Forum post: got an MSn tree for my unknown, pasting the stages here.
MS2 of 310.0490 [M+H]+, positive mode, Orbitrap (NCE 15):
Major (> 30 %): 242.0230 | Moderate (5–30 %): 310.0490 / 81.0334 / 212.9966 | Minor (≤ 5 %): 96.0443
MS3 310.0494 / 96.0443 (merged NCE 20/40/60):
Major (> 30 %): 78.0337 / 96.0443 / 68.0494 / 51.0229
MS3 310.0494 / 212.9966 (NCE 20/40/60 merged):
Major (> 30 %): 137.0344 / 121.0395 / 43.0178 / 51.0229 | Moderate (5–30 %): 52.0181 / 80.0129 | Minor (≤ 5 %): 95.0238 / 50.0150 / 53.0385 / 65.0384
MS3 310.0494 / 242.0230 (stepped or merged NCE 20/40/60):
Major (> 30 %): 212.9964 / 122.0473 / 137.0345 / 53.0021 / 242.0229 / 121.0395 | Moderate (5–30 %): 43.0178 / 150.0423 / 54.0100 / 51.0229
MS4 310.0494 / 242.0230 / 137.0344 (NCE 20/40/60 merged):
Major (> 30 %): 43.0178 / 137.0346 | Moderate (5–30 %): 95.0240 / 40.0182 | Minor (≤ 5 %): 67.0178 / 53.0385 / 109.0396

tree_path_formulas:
C12H12N3O5S+, minus C7H6N2O4S gives C5H6NO+
C12H12N3O5S+, minus C5H7NO gives C7H5N2O4S+
C12H12N3O5S+, minus C4H4O gives C8H8N3O4S+, minus C2H3NO2S gives C6H5N2O2+
1. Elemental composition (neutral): C12H11N3O5S
2. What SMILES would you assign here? Cc1nnc(-c2ccc(S(=O)(=O)NCc3ccco3)o2)o1
3. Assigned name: N-[(FURAN-2-YL)METHYL]-5-(5-METHYL-1,3,4-OXADIAZOL-2-YL)FURAN-2-SULFONAMIDE
